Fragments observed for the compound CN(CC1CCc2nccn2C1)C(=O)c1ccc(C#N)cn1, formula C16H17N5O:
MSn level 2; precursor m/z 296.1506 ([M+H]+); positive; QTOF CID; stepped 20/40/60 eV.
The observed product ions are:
dominant [>30%]: [103.0298 / 296.1509]
intermediate [5-30%]: [81.0450 / 119.0612 / 120.0688 / 121.0767 / 131.0249 / 133.0768 / 135.0924]
minor [<5%]: [76.0185 / 82.0524 / 95.0610 / 106.0533 / 107.0606 / 174.0664]
